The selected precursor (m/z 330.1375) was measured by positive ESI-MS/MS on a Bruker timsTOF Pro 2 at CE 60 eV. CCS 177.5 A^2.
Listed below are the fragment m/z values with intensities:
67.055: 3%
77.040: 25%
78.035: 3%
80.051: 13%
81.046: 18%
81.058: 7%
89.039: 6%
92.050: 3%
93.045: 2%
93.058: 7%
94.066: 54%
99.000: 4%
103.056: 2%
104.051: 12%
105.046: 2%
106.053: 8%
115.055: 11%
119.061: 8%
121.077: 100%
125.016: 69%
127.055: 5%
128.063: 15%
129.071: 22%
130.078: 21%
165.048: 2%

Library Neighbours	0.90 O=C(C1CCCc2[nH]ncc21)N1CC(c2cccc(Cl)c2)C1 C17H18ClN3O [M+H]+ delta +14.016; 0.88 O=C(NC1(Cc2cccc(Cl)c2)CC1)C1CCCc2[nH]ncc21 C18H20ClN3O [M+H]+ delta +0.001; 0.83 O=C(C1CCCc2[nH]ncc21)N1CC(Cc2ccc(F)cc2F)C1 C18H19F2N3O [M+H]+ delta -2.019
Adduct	[M+H]+
Candidate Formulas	C18H20ClN3O (+2.2 ppm), C11H16F5N5O (+8.3 ppm), C12H27NO5S2 (-8.6 ppm); 44 CHNOPSFCl formulas within 10 ppm
Formula	C18H20ClN3O
Name	5-{3-[(2-chlorophenyl)methyl]azetidine-1-carbonyl}-4,5,6,7-tetrahydro-1H-indazole
Smiles	O=C(C1CCc2[nH]ncc2C1)N1CC(Cc2ccccc2Cl)C1
